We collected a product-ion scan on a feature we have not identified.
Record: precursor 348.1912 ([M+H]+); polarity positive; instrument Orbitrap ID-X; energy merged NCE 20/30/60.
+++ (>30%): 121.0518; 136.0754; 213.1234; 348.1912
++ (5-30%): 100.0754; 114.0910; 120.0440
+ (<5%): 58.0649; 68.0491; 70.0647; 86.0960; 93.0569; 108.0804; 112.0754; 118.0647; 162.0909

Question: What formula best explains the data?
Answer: C18H25N3O4
Question: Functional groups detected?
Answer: amide, lactam, methoxy, tertiary amine, benzene ring, morpholine
Question: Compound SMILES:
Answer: N1(c2ccccc2OC)CC(C(=O)NCC2CN(C)CCO2)CC1=O
